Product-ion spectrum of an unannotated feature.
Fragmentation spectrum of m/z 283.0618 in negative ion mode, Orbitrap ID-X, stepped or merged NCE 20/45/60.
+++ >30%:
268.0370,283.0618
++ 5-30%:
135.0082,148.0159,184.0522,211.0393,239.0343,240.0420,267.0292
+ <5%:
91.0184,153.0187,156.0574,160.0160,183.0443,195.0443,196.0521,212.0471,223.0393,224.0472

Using [M-H]-, the arithmetic 283.0618 + 1.0073 gives 284.0691 Da for M.
5 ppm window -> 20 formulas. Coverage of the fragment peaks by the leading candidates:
C8H14ClFN4O4 +1.1 ppm, 83%
C7H14FN4O5P +1.7 ppm, 97%
C16H12O5 +2.1 ppm, 100%
C14H14F2O2S +2.9 ppm, 98%
Result: C16H12O5 (+2.1 ppm, RDBE 11). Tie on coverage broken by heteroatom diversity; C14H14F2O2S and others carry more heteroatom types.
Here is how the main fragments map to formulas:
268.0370 C15H8O5-, loss of a methyl radical (CH3)
267.0292 C15H7O5-, loss of CH4
240.0420 C14H8O4-, loss of C2H3O
239.0343 C14H7O4-, loss of C2H4O
91.0184 C6H3O-, loss of C10H8O4
Interpreted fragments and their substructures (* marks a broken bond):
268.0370 *Oc1cc(-c2coc3cc(O)ccc3c2=O)ccc1O
267.0292 *Oc1cc(-c2coc3cc(O)ccc3c2=O)ccc1O
91.0184 *c1ccc(O)c(*)c1
Annotated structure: 3'-Methoxydaidzein (C16H12O5), COc1cc(-c2coc3cc(O)ccc3c2=O)ccc1O
Biosynthetic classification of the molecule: Shikimates and Phenylpropanoids / Isoflavonoids
What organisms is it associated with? Dalbergia odorifera, Tephrosia purpurea, Tephrosia pumila, Tephrosia cinerea and others
